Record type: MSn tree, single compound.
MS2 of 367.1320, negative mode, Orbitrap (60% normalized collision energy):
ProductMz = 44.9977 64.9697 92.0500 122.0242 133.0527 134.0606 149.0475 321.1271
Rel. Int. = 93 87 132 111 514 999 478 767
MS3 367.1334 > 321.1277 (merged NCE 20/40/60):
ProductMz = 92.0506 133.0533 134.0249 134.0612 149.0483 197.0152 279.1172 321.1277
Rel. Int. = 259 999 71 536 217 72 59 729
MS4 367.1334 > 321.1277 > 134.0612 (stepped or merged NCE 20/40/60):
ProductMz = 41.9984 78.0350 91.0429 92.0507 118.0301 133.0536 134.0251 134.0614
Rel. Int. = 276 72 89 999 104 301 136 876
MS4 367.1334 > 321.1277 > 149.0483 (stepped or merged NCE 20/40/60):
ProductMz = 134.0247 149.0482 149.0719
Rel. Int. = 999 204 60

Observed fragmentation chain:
C17H23N2O5S- -(CH2O2)-> C16H21N2O3S- -(C8H13NO2S)-> C8H8NO-
- Selected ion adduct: [M+HCOO]-
- Write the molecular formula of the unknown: C16H22N2O3S
- Compound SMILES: CC(=O)Nc1ccc(S(=O)(=O)NCC2CC3CCC2C3)cc1
